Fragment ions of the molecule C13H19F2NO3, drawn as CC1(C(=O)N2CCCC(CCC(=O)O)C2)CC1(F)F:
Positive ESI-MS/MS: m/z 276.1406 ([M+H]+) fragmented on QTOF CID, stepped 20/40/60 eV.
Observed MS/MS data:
ABUNDANT, over 30%:
91.038 96.082 119.031 142.068 190.124 218.118 258.131 276.141
